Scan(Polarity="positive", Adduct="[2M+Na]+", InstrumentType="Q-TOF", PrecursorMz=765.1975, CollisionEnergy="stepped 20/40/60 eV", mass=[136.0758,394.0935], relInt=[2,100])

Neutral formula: C19H18ClN3O3
Q: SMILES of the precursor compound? CCn1cccc(CNC(=O)c2c(-c3ccccc3Cl)noc2C)c1=O
